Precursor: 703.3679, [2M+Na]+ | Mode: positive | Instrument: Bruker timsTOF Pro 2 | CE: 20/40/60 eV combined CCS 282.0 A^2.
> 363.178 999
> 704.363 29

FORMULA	C19H24N4O2
PRECURSOR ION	C38H48N8NaO4+
